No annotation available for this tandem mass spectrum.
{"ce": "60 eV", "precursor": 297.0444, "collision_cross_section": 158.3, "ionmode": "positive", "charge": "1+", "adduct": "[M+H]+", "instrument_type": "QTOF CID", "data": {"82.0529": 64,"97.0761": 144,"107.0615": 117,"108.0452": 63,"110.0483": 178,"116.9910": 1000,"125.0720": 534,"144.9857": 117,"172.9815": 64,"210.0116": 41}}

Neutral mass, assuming [M+H]+: 297.0444 - 1.0073 = 296.0371 Da.
Of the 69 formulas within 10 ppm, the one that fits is C13H10ClFN2O3 (+2.5 ppm, RDBE 9).
Explained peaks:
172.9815 C7H3ClFO2+, loss of C6H8N2O
144.9857 C6H3ClFO+, loss of C7H8N2O2
116.9910 C5H3ClF+, loss of C8H8N2O3
97.0761 C5H9N2+, loss of C8H2ClFO3
82.0529 C4H6N2+, loss of C9H5ClFO3
Verdict: 3-chloro-5-fluoro-2-hydroxy-N-(1-methyl-2-oxo-1,2-dihydropyridin-3-yl)benzamide, formula C13H10ClFN2O3, SMILES Cn1cccc(NC(=O)c2cc(F)cc(Cl)c2O)c1=O.
